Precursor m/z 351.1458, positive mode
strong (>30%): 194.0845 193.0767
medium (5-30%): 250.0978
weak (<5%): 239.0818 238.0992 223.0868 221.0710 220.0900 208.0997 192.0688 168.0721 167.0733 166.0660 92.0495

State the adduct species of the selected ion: [M+H]+
Possible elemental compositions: C12H24F2O9 (-0.9 ppm), C19H18N4O3 (+1.8 ppm), C15H26O7S (-4.0 ppm); 75 CHNOPSFCl formulas within 10 ppm
Which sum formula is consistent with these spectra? C19H18N4O3
Formula, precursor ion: C19H19N4O3+
Main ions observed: 250.0978 C15H12N3O+, 194.0845 C13H10N2+, 193.0767 C13H9N2+, 192.0688 C13H8N2+
Substructure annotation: amide; benzene ring; morpholine; imidazole
Output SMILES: NC(=O)C1COCCN1C(=O)c1ccc(-n2cnc3ccccc32)cc1
Compound: 4-[4-(1H-1,3-benzodiazol-1-yl)benzoyl]morpholine-3-carboxamide
Which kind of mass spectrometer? Bruker timsTOF Pro 2
Collision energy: 60 eV
Collision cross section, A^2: 190.6
